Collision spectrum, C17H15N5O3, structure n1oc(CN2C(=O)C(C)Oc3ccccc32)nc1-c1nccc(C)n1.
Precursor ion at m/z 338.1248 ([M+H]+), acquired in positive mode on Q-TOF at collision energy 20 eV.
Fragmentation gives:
120.045 5 C7H6NO+
120.056 28
137.083 9
147.068 8 C7H7N4+
148.076 39 C9H10NO+
163.087 15
164.071 7 C9H10NO2+
174.056 2 C10H8NO2+
175.062 10 C8H7N4O+
176.071 15 C10H10NO2+
191.082 11
265.109 2
282.136 6 C15H16N5O+
310.131 12 C16H16N5O2+
338.126 100 C17H16N5O3+
